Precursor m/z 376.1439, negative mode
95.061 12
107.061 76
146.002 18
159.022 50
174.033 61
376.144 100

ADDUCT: [M-H]-
NEUTRAL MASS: 377.1522
FORMULA: C17H23N5O3S
FRAGMENTS: 107.061 C6H7N2-
SMILES: CCn1cnc(S(=O)(=O)N2CCC(C(=O)Nc3ncccc3C)CC2)c1
NAME: 1-[(1-ethyl-1H-imidazol-4-yl)sulfonyl]-N-(3-methylpyridin-2-yl)piperidine-4-carboxamide
INSTRUMENT: Orbitrap ID-X
COLLISION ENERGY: merged NCE 20/45/60
